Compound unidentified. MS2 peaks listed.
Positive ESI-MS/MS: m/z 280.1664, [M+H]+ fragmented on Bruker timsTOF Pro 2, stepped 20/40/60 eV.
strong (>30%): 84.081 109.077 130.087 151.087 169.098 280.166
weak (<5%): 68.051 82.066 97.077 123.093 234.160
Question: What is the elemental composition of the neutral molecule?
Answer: C14H21N3O3
Question: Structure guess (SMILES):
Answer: C1CCCC(C(=O)O)N1C(=O)CCc1cn(C)nc1C
Question: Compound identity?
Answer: 1-[3-(1,3-dimethyl-1H-pyrazol-4-yl)propanoyl]piperidine-2-carboxylic acid
